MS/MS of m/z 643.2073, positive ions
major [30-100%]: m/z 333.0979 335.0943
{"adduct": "[2M+Na]+", "neutral_mass": "310.1084", "formula": "C15H19ClN2O3", "precursor_ion": "C30H38Cl2N4NaO6+", "instrument": "Bruker timsTOF Pro 2", "collision_energy": "60 eV", "ccs": "240.6"}
